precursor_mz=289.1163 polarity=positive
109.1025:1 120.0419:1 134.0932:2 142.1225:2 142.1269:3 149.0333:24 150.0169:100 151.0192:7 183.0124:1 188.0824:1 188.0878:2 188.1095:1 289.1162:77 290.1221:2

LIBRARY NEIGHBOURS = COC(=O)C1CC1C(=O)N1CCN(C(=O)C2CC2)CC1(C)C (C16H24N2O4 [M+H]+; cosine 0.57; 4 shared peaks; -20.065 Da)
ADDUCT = [M+Na]+
NEUTRAL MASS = 266.1267
FORMULA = C13H18N2O4
FRAGMENTS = 150.0169 C5H5NNaO3+; 149.0333 C5H6N2NaO2+
RDBE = 6
SMILES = Cc1ocnc1C(=O)NC1(C(=O)O)CCC(C)CC1
INSTRUMENT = Bruker timsTOF Pro 2
COLLISION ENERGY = 20/40/60 eV combined
CCS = 171.0
